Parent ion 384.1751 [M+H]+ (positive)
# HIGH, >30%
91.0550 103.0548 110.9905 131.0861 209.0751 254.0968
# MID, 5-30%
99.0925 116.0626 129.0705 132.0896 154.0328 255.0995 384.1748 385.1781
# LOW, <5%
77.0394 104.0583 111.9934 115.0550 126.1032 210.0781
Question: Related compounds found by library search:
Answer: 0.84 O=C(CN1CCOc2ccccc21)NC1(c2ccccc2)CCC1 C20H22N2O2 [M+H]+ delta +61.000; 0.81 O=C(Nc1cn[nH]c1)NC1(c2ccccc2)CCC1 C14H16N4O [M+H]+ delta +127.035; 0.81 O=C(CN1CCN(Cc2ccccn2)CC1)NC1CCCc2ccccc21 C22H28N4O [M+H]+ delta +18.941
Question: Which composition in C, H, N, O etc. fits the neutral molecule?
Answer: C21H25N3O2S
Question: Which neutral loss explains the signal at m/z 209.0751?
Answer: C11H13NO
Question: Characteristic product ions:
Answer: 77.0394 = phenyl
Question: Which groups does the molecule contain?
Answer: amide; tertiary amine; benzene ring; piperazine; thiophene
Question: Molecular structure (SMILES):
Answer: O=C(CN1CCN(C(=O)c2cccs2)CC1)NC1(c2ccccc2)CCC1
Question: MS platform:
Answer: Bruker timsTOF Pro 2
Question: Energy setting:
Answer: stepped 20/40/60 eV
Question: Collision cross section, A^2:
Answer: 198.3
